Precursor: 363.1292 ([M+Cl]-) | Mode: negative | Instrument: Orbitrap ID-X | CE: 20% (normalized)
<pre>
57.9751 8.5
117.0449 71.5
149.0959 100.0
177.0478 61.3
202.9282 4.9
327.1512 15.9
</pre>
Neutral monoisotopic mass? 328.1609. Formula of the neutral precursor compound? C19H24N2OS. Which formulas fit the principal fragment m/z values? 327.1512 C19H23N2OS-, 149.0959 C10H13O-, 57.9751 CNS-. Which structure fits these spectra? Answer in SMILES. CC(C)(C)c1ccc(OCCNC(=S)Nc2ccccc2)cc1.
